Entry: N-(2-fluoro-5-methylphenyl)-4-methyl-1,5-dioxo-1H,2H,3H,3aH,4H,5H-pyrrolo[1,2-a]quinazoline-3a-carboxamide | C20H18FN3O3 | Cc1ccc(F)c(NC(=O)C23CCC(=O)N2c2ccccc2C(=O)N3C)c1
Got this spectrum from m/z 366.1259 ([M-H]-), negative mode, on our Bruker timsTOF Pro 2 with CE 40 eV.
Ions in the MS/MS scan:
124.0570|100;
198.0431|64;
213.0666|32;
132.0457|28;
159.0564|17;
158.0617|16;
102.0343|12;
183.0561|11;
184.0405|8;
185.0717|7;
211.0518|5;
174.0666|5;
197.0704|3;
104.0496|3;
338.1312|3;
187.0874|3
